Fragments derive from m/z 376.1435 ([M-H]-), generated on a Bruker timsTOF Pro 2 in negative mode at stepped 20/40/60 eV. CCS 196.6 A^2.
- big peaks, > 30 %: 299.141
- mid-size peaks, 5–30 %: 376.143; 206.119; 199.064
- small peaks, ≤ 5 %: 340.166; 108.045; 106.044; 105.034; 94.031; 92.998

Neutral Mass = 377.1506
Precursor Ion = C19H23ClN3O3-
Fragments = 340.166 C19H22N3O3-; 299.141 C17H19N2O3-; 108.045 C6H6NO-
Neutral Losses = ClH (hydrogen chloride) to 340.166
Formula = C19H24ClN3O3
Rdbe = 9
Groups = amide; benzene ring; aryl chloride
Smiles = CCN(CC)C(=O)Cc1ccc(NC(=O)CCc2c(C)noc2Cl)cc1
